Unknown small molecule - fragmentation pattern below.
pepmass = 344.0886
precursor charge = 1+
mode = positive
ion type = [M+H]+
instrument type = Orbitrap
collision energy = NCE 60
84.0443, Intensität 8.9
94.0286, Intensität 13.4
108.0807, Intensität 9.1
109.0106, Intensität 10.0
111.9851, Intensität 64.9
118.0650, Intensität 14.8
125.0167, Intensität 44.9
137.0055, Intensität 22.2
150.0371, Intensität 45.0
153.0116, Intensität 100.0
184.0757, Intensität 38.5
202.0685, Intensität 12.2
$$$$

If [M+H]+ is correct, the neutral compound is 344.0886 - 1.0073 = 343.0813 Da.
With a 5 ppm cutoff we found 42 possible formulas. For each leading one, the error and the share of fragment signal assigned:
C17H17N3OS2 +0.1 ppm, 100%
C14H15F2N3O3S +3.2 ppm, 100%
C14H18FN3O2S2 -3.3 ppm, 100%
Tie-break: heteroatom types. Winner C17H17N3OS2 (+0.1 ppm, RDBE 11); runner-up C14H15F2N3O3S needs more element kinds.
Breaking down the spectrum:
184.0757 C12H10NO+, loss of C5H8N2S2
153.0116 C6H5N2OS+, loss of C11H13NS
150.0371 C8H8NS+, loss of C9H10N2OS
125.0167 C5H5N2S+, loss of C12H13NOS
118.0650 C8H8N+, loss of C9H10N2OS2
Rough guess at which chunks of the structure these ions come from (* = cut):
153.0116 *C(=O)C1=C(C)NC(=S)NC1*
125.0167 *C1=C(C)NC(=S)NC1*
Answer: 6-methyl-N-(2-methylphenyl)-4-(2-thienyl)-2-thioxo-1,2,3,4-tetrahydro-5-pyrimidinecarboxamide; C17H17N3OS2; CC1=C(C(=O)Nc2ccccc2C)C(c2cccs2)NC(=S)N1
